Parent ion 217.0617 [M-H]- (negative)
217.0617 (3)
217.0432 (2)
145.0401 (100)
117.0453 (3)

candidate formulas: C9H12F2N2S (+0.2 ppm), C11H10N2O3 (-0.8 ppm), C7H14F3O2P (+2.9 ppm), C6H11ClN6O (+3.2 ppm); 5 CHNOPSFCl formulas within 5 ppm
formula: C11H10N2O3
name: 3-(4-oxocinnolin-1(4H)-yl)propanoic acid
smiles: O=C(O)CCn1ncc(=O)c2ccccc21
instrument: Orbitrap ID-X
collision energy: NCE 15/20/60 merged
